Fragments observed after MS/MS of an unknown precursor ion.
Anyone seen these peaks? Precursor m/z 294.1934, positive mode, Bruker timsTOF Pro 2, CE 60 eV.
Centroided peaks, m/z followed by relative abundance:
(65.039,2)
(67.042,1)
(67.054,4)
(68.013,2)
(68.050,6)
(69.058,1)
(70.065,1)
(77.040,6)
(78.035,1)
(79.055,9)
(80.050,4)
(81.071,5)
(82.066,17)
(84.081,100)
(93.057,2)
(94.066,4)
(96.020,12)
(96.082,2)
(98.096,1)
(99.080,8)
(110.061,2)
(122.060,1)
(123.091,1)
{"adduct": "[M+H]+", "formula": "C14H23N5O2", "name": "N-[1-(oxolan-2-yl)ethyl]-1-(piperidin-4-yl)-1H-1,2,3-triazole-4-carboxamide", "smiles": "C1CNCCC1n1cc(C(=O)NC(C)C2CCCO2)nn1"}
